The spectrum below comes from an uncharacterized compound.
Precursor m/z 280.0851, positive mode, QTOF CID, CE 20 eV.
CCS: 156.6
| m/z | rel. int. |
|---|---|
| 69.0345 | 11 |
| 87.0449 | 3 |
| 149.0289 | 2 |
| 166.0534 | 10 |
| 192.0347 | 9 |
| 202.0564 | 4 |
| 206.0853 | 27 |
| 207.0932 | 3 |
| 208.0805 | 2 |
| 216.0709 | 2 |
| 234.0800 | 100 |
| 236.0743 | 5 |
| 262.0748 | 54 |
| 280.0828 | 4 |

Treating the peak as [M+H]+ leaves a neutral of 280.0851 - 1.0073 = 279.0778 Da.
Only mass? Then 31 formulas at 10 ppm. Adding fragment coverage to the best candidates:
C10H17NO6S +0.6 ppm, 98%
C12H14N3O3P +2.0 ppm, 99%
C9H15FN3O4P -2.1 ppm, 99%
C10H15ClFN3O3 -2.8 ppm, 99%
C11H19ClNO3P -4.6 ppm, 100%
Spectrum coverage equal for C10H17NO6S and C11H19ClNO3P. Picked C10H17NO6S, +0.6 ppm, RDBE 3.
Candidate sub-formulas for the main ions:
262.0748 C10H16NO5S+, loss of water (H2O)
234.0800 C9H16NO4S+, loss of formic acid (or H2O + CO) (CH2O2)
206.0853 C8H16NO3S+, loss of C2H2O3
192.0347 C6H10NO4S+, loss of C4H8O2
166.0534 C5H12NO3S+, loss of C5H6O3
69.0345 C4H5O+, loss of C6H13NO5S
ID: COC1CS(=O)(=O)CC1NC(=O)C(C)(C)C(=O)O  FORMULA: C10H17NO6S
